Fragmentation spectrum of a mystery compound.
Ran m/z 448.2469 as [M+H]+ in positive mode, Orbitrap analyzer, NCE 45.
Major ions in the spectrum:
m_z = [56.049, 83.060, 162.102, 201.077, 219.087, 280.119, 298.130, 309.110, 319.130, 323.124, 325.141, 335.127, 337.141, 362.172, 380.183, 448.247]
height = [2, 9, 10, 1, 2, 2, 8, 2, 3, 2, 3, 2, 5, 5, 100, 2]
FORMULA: C24H29N7O2
GROUPS: ketone, secondary amine, pyridine, piperazine, pyrimidine
SMILES: C(C)(=O)c1c(C)c2cnc(Nc3ccc(N4CCNCC4)cn3)nc2n(C2CCCC2)c1=O
NAME: Palbociclib
